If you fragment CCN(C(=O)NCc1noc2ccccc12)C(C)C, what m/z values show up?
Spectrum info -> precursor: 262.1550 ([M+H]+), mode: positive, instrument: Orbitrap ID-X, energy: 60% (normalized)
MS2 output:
strong (>30%): 41.0385 [C3H5+] 43.0541 [C3H7+] 44.0130 [CH2NO+] 72.0441 [C3H6NO+]
medium (5-30%): 95.0489 [C6H7O+] 150.0549
weak (<5%): 46.0650 [C2H8N+] 104.0493 [C7H6N+] 134.0709 147.0437
